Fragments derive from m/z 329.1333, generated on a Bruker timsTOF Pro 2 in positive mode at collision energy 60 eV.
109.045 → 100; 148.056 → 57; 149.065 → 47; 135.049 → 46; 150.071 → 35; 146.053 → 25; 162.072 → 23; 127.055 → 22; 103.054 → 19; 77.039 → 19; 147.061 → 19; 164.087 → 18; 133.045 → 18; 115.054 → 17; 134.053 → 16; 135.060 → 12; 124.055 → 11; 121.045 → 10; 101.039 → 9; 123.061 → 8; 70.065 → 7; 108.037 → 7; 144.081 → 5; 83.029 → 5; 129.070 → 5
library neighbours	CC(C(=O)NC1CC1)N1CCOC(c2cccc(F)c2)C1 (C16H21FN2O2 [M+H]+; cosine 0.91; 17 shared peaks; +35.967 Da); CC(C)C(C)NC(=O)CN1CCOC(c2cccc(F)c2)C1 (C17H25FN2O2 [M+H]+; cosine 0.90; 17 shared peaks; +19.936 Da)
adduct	[M+H]+
neutral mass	328.1257
candidate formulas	C15H21FN2O3S (+1.0 ppm), C12H19F3N2O5 (+4.3 ppm), C18H20N2O2S (+4.5 ppm), C10H16N8O5 (+5.1 ppm); 58 CHNOPSFCl formulas within 10 ppm
formula	C15H21FN2O3S
groups	sulfonamide; benzene ring; morpholine; aryl fluoride
smiles	CC1CN(S(=O)(=O)N2CCc3ccc(F)cc3C2C)CCO1
name	7-fluoro-1-methyl-2-[(2-methylmorpholin-4-yl)sulfonyl]-1,2,3,4-tetrahydroisoquinoline
